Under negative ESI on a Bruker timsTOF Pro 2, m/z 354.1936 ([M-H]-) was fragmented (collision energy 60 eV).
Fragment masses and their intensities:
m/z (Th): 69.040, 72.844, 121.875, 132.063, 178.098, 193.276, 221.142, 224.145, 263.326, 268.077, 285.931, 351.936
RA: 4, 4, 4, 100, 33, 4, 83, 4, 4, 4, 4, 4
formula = C19H25N5O2
smiles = COCc1n[nH]c(C2CN(C(=O)c3cc[nH]c3C3CC3)CC2C2CC2)n1
